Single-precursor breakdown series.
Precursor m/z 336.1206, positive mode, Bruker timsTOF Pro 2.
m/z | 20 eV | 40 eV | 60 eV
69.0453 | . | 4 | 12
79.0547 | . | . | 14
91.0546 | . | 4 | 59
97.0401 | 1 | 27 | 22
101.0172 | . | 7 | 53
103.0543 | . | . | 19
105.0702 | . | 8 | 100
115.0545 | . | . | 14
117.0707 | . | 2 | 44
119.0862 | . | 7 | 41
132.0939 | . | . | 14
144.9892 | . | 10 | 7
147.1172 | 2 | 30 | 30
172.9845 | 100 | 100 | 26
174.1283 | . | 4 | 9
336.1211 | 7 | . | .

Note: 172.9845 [C5H5N2OS2+] is the top peak at low CE, replaced by 105.0702 [C8H9+] once the energy is high.
{"adduct": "[M+H]+", "fragments": "172.9845 C5H5N2OS2+, 147.1172 C11H15+, 144.9892 C4H5N2S2+, 132.0939 C10H12+, 119.0862 C9H11+, 117.0707 C9H9+, 115.0545 C9H7+, 105.0702 C8H9+", "formula": "C16H21N3OS2", "smiles": "Cc1nnc(SCC(=O)NCCc2ccc(C(C)C)cc2)s1"}
